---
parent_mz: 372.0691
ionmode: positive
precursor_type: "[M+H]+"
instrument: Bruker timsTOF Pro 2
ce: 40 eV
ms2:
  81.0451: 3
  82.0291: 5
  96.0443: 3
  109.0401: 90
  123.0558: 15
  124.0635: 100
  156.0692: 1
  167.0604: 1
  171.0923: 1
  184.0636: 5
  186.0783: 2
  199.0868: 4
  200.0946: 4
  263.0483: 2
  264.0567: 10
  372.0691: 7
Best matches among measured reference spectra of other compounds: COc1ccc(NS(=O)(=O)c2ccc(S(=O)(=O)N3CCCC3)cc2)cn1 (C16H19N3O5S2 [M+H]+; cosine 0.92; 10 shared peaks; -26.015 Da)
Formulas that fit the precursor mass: C14H14F5NO3S (+1.0 ppm), C14H17N3O5S2 (+2.3 ppm), C14H11F6NO4 (+7.0 ppm), C11H19ClN3O7P (-8.3 ppm); 150 CHNOPSFCl formulas within 10 ppm
Molecular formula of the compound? C14H17N3O5S2
Give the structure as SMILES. COc1ccc(NS(=O)(=O)c2cccc(S(=O)(=O)N(C)C)c2)cn1
